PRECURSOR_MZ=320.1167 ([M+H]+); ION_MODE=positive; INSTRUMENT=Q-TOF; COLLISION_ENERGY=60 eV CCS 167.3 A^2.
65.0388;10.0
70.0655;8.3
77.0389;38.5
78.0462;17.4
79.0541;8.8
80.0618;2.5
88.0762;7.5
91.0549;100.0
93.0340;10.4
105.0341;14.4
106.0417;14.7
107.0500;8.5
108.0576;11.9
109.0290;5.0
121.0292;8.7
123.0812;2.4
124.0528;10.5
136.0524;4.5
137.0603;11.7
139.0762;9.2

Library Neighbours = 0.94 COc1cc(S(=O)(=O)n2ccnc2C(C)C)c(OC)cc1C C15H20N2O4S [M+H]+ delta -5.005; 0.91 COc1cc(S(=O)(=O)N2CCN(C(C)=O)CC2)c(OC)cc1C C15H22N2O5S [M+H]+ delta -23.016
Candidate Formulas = C13H21NO6S (+1.5 ppm), C10H22FNO7S (-2.1 ppm), C8H16F3N5O5 (-2.9 ppm), C12H11F2N9 (-3.5 ppm), C10H18F4N3O2P (+6.7 ppm); 55 CHNOPSFCl formulas within 10 ppm
Formula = C13H21NO6S
Diagnostic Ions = 77.0389 = phenyl
Groups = alcohol, methoxy, sulfonamide, benzene ring
Smiles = COc1cc(S(=O)(=O)N(CCO)CCO)c(OC)cc1C
